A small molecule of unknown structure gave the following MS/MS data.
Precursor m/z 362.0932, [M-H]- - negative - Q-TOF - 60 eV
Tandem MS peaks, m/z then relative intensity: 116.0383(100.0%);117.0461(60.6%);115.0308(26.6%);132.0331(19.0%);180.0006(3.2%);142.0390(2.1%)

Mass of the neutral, [M-H]- basis: 362.0932 + 1.0073 = 363.1005 Da
Taking C15H17N5O4S from the 105 candidates at 10 ppm (+1.0 ppm error, RDBE 10).
Top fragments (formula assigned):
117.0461 C7H5N2-, loss of C8H11N3O4S
116.0383 C7H4N2-, loss of C8H12N3O4S
115.0308 C7H3N2-, loss of C8H13N3O4S
Bond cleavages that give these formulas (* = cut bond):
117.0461 *c1c[nH]c2ncccc12
116.0383 *c1c[nH]c2ncccc12
115.0308 *c1c[nH]c2ncccc12
Annotation: CCc1noc(C2CC(O)CN2S(=O)(=O)c2c[nH]c3ncccc23)n1, C15H17N5O4S
